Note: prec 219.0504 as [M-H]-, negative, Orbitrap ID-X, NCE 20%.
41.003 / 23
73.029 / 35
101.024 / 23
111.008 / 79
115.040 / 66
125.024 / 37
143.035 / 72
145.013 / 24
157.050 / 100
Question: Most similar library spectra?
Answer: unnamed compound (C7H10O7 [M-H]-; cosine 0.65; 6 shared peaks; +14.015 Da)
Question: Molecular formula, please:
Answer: C8H12O7
Question: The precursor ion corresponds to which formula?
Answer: C8H11O7-
Question: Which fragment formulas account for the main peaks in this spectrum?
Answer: 157.050 C7H9O4-, 143.035 C6H7O4-, 111.008 C5H3O3-
Question: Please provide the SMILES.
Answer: COC(=O)CC(O)(CC(=O)O)C(=O)OC
Question: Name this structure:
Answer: dimethyl
